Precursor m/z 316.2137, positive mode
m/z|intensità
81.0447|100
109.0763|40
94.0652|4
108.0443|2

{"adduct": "[M+H]+", "neutral_mass": "315.2059", "formula": "C17H25N5O", "fragments": "109.0763 C6H9N2+, 94.0652 C6H8N+, 81.0447 C4H5N2+", "smiles": "CCn1cc(CN2CCCN(C(=O)c3cccn3C)CC2)cn1", "instrument": "Bruker timsTOF Pro 2", "collision_energy": "60 eV", "ccs": "174.8"}
